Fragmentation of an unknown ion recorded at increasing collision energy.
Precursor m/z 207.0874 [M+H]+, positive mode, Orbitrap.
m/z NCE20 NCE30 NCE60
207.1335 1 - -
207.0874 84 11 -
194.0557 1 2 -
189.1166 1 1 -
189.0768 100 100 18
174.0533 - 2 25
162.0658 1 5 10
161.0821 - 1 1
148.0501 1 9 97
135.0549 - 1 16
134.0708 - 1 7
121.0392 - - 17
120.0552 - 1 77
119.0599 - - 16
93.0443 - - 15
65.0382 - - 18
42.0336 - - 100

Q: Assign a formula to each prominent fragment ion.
189.0768 C9H9N4O+, 174.0533 C8H6N4O+, 93.0443 C5H5N2+
Which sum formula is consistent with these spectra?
C9H10N4O2
Molecular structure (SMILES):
Cn1cc(-c2nn(C)cc2C(=O)O)cn1
